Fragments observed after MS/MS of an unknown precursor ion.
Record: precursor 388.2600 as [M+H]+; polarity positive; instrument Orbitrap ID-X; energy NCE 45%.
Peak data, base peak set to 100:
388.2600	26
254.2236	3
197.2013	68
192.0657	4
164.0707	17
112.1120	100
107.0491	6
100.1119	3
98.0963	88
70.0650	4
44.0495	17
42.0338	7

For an [M+H]+ ion, the uncharged species has mass 388.2600 - 1.0073 = 387.2527 Da.
Considering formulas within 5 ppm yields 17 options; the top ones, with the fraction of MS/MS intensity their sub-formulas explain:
C15H33N9OS -0.4 ppm, 95%
C22H33N3O3 +1.4 ppm, 100%
C17H34ClN7O +3.6 ppm, 99%
C16H34N7O2P +4.0 ppm, 99%
Coverage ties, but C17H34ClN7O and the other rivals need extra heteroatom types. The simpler C22H33N3O3 is right (+1.4 ppm; RDBE 8).
Working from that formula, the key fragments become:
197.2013 C12H25N2+, loss of C10H9NO3
192.0657 C10H10NO3+, loss of C12H24N2
164.0707 C9H10NO2+, loss of C13H24N2O
112.1120 C7H14N+, loss of C15H20N2O3
107.0491 C7H7O+, loss of C15H27N3O2
98.0963 C6H12N+, loss of C16H22N2O3
70.0650 C4H8N+, loss of C18H26N2O3
44.0495 C2H6N+, loss of C20H28N2O3
42.0338 C2H4N+, loss of C20H30N2O3
These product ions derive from c1ccccc1OCC(=O)NCC(=O)N1CCCC(CN2CCC(C)CC2)C1, molecular formula C22H33N3O3.
